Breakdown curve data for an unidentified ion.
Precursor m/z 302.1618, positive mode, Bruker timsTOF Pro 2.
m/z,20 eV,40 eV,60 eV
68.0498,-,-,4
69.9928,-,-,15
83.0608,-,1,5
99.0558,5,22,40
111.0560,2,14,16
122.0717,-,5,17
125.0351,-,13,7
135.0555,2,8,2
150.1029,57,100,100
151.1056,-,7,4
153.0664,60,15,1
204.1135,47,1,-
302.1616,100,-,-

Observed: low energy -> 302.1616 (C15H20N5O2+) base peak; high energy -> 150.1029 (C8H12N3+) base peak.
{"adduct": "[M+H]+", "formula": "C15H19N5O2", "smiles": "Cc1cc(NC(=O)CCn2nc(C3CC3)nc2C2CC2)no1", "name": "3-(3,5-dicyclopropyl-1H-1,2,4-triazol-1-yl)-N-(5-methyl-1,2-oxazol-3-yl)propanamide"}
